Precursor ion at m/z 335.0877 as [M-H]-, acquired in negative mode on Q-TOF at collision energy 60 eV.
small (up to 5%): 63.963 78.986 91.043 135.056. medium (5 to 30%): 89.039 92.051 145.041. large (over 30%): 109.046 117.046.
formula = C16H17FN2O3S
smiles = CS(=O)(=O)Nc1ccccc1C(=O)NCCc1cccc(F)c1
